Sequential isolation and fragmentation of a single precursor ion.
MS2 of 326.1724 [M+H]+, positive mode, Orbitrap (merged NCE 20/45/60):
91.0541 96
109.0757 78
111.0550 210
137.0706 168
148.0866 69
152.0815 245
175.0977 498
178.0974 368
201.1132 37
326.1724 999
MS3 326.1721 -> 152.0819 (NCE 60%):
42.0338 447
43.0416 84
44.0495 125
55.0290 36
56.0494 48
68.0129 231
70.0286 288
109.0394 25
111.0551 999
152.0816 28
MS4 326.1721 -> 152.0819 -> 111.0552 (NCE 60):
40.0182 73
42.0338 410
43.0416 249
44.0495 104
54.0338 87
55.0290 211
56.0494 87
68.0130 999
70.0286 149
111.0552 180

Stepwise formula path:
C16H20N7O+ -(C9H10N4)-> C7H10N3O+ -(C2H3N)-> C5H7N2O+
formula: C16H19N7O
smiles: COc1cc(N2CCN(c3ncnc4cc(C)[nH]c34)CC2)ncn1
